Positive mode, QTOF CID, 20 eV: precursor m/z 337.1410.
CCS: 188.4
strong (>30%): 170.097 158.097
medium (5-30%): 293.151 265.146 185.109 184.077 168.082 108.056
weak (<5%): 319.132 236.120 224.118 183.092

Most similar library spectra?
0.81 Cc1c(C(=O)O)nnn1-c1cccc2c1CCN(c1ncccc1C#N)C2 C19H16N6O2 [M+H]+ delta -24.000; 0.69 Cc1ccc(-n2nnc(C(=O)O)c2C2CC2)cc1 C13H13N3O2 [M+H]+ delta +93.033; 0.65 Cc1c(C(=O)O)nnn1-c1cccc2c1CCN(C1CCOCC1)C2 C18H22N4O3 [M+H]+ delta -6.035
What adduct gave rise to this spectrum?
[M+H]+
Neutral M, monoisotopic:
336.1335
Candidate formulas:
C17H16N6O2 (+0.7 ppm), C12H19F3N6S (-2.0 ppm), C12H24F3O5P (+7.1 ppm), C14H26ClN2O3P (-9.6 ppm); 63 CHNOPSFCl formulas within 10 ppm
Formula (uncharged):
C17H16N6O2
Ion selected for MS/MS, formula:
C17H17N6O2+
Main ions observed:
319.132 C17H15N6O+, 293.151 C16H17N6+, 183.092 C12H11N2+, 108.056 C5H6N3+
Functional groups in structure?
carboxylic acid, benzene ring
Structure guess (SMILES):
Cc1c(C(=O)O)nnn1-c1cccc2c1CCN(c1cnccn1)C2
